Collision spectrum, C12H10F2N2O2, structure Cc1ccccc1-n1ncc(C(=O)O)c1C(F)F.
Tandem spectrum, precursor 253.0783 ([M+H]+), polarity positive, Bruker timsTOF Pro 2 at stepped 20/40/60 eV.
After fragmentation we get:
High [over 30%]: 253.080 | Mid [5 to 30%]: 91.055; 213.067; 169.077; 185.072 | Low [up to 5%]: 189.083; 123.020; 130.066; 209.089; 115.055; 157.077; 235.068; 145.021; 168.067
